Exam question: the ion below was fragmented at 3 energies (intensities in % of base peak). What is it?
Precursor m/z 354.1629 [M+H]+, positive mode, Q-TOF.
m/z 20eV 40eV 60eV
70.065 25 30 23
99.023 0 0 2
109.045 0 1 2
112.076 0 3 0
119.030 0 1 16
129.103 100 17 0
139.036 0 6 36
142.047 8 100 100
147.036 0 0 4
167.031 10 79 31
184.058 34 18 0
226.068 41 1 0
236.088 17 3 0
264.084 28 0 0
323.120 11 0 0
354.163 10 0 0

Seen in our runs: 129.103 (C6H13N2O+) tops the low-energy scan, 142.047 (C7H6F2N+) tops the high-energy scan.
1. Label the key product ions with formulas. 323.120 C16H17F2N2O3+; 264.084 C14H12F2NO2+; 236.088 C13H12F2NO+; 226.068 C11H10F2NO2+; 184.058 C9H8F2NO+; 167.031 C9H5F2O+; 142.047 C7H6F2N+; 139.036 C8H5F2+
2. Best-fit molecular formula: C17H21F2N3O3
3. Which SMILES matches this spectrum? O=C(CC(NC(C)=O)c1c(F)cccc1F)N1CCCC1C(=O)NC
